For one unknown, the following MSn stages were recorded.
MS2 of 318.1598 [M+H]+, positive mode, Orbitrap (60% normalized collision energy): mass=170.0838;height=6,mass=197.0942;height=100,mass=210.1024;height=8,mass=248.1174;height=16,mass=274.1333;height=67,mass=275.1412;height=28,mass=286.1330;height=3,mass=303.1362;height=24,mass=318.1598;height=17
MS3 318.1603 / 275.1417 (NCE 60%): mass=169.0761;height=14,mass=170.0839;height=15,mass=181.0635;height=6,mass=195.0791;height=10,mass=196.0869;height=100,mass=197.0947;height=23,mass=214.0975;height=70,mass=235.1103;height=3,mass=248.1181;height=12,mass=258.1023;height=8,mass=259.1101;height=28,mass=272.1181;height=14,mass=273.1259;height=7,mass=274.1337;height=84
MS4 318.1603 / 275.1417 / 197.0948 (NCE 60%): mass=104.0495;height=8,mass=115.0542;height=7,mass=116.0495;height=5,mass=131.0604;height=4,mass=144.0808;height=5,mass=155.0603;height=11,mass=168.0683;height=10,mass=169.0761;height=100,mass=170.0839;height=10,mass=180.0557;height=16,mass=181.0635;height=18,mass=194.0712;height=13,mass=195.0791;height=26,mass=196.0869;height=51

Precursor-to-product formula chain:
C20H20N3O+, minus C2H3O gives C18H17N3+, minus C6H6 gives C12H11N3+
Neutral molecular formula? C20H19N3O. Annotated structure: COc1ccc(N2C(C)=Nc3ccc(C)c4nc(C)cc2c34)cc1.
